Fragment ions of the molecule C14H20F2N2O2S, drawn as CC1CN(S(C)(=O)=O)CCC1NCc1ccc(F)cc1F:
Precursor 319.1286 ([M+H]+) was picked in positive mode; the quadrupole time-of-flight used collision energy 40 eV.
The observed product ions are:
strong (>30%): 127.036 [C7H5F2+]
medium (5-30%): 96.081 [C6H10N+] 98.097 [C6H12N+]
weak (<5%): 176.074 [C7H14NO2S+]
